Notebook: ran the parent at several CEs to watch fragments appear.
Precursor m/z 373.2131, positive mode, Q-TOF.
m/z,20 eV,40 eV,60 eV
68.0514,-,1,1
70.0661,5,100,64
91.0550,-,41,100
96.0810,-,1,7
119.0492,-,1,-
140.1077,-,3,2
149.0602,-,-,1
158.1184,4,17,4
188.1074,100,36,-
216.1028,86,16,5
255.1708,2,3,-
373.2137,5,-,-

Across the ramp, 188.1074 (C12H14NO+) is the base peak at the low end and 91.0550 (C7H7+) at the high end.
ADDUCT: [M+H]+
FRAGMENTS: 216.1028 C13H14NO2+; 188.1074 C12H14NO+; 158.1184 C8H16NO2+; 91.0550 C7H7+; 70.0661 C4H8N+
FORMULA: C21H28N2O4
SMILES: O=C(O)CCC1CCCN(C(=O)C2CCCN2C(=O)Cc2ccccc2)C1
